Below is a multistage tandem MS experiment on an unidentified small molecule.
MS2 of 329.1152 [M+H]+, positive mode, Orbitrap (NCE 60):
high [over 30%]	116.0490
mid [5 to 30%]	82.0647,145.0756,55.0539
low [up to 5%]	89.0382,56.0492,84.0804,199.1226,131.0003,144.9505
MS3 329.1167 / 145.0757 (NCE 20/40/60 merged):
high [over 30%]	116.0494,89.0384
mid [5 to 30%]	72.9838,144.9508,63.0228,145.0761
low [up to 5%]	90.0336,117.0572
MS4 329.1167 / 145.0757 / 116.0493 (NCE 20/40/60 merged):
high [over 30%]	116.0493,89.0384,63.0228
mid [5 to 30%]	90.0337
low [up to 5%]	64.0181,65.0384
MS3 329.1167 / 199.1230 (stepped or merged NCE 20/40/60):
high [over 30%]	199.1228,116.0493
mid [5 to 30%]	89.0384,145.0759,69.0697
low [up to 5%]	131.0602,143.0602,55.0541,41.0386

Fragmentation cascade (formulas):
C17H18ClN4O+, minus C8H9ClN2O gives C9H9N2+, minus CH3N gives C8H6N+
C17H18ClN4O+, minus C4H3ClN2O gives C13H15N2+
Formula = C17H17ClN4O
Smiles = N#Cc1cccc(CN2CCC(Oc3ncc(Cl)cn3)CC2)c1
